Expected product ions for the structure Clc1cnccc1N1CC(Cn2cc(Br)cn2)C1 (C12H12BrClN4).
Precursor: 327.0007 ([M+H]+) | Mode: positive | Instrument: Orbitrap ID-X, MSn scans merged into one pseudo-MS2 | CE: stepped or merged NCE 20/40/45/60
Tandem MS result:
Big peaks [30-100%]	141.0212 [C6H6ClN2+], 158.9551 [C4H4BrN2+], 198.9865 [C7H8BrN2+], 327.0011 [C12H13BrClN4+]
Mid-size peaks [5-30%]	78.0337 [C5H4N+], 80.0368 [C4H4N2+], 145.0759 [C9H9N2+], 181.0526 [C9H10ClN2+]
